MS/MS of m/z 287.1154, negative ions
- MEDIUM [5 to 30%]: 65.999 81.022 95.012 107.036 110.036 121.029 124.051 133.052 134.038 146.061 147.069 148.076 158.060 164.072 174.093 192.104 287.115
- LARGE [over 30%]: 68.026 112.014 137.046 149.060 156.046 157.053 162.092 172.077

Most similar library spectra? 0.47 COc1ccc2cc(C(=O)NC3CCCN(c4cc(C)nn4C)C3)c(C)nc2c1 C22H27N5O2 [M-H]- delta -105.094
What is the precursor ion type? [M-H]-
Possible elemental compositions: C14H16N4O3 (+1.5 ppm), C11H20ClF3N2O (+3.6 ppm), C8H21ClN4O5 (+9.1 ppm); 29 CHNOPSFCl formulas within 10 ppm
Formula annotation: C14H16N4O3
Major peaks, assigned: 172.077 C11H10NO-; 162.092 C10H12NO-; 156.046 C10H6NO-; 149.060 C9H9O2-; 147.069 C7H7N4-; 137.046 C5H5N4O-; 134.038 C6H4N3O-; 68.026 C2H2N3-
Output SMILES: COc1cccc(C2CN(C(=O)c3c[nH]nn3)CCO2)c1
Compound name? 2-(3-methoxyphenyl)-4-(1H-1,2,3-triazole-4-carbonyl)morpholine
Instrument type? Bruker timsTOF Pro 2
Which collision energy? 40 eV
CCS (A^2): 165.3
